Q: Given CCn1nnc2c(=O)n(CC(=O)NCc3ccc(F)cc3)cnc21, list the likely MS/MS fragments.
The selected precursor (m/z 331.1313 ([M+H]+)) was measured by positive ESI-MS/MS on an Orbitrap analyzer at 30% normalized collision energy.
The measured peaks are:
#1 95.0602[23]
#2 109.0446[1000] (C7H6F+)
#3 178.0722[53] (C7H8N5O+)
#4 196.0826[271]
#5 206.0671[348] (C8H8N5O2+)
#6 331.1309[272] (C15H16FN6O2+)
